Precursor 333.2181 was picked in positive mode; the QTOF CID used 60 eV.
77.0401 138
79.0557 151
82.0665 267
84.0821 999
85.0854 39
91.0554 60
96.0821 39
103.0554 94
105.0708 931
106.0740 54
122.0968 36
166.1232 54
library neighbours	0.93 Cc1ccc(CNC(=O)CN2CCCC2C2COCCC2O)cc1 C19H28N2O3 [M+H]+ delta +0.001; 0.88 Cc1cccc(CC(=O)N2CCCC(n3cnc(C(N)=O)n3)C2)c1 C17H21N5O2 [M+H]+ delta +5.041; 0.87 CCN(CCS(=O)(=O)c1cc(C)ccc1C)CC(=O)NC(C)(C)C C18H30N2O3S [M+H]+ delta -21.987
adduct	[M+H]+
neutral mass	332.2100
formula	C19H28N2O3
precursor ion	C19H29N2O3+
smiles	c1(CNC(=O)CN2CCCC2C2COCCC2O)cccc(C)c1
